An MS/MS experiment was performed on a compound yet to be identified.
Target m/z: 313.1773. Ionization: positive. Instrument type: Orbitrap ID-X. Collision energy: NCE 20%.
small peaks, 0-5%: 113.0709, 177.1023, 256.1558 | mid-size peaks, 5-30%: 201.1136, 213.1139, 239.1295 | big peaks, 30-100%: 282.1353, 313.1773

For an [M+H]+ ion, the uncharged species has mass 313.1773 - 1.0073 = 312.1700 Da.
My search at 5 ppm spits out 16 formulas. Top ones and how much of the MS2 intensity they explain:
C16H20N6O +0.5 ppm, 100%
C12H25FN2O6 +1.1 ppm, 81%
C13H29FN2OS2 -1.6 ppm, 81%
C13H21FN6O2 -3.1 ppm, 82%
We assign C16H20N6O, which fits the MS/MS peaks best (+0.5 ppm; RDBE = 10).
Assign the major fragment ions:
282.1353 C15H16N5O+, loss of methylamine (CH5N)
256.1558 C14H18N5+, loss of C2H3NO
239.1295 C14H15N4+, loss of C2H6N2O
213.1139 C12H13N4+, loss of C4H8N2O
201.1136 C11H13N4+, loss of C5H8N2O
113.0709 C5H9N2O+, loss of C11H12N4
Fragment-to-structure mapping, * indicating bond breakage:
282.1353 *C(=O)NC1CN(c2nc(-c3ccncc3)nc(C)c2C)C1
256.1558 *NC1CN(c2nc(-c3ccncc3)nc(C)c2C)C1
239.1295 *C1CN(c2nc(-c3ccncc3)nc(C)c2C)C1
201.1136 *N(*)c1nc(-c2ccncc2)nc(C)c1C
Verdict: 1-{1-[5,6-dimethyl-2-(pyridin-4-yl)pyrimidin-4-yl]azetidin-3-yl}-3-methylurea, formula C16H20N6O, SMILES CNC(=O)NC1CN(c2nc(-c3ccncc3)nc(C)c2C)C1.
